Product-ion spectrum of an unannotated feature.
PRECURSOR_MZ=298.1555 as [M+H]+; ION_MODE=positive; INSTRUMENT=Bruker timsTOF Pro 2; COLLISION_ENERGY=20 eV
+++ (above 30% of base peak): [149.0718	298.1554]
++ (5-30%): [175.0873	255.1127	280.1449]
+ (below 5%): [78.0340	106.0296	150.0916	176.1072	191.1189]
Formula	C17H19N3O2
Smiles	COc1cccc(N2CCN(C(=O)c3ccccn3)CC2)c1
